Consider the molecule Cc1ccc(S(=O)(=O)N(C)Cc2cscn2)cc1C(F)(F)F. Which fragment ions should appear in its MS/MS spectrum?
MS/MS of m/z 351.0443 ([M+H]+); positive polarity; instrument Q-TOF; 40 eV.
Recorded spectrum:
70.995 16
98.006 100 C4H4NS+
100.002 5
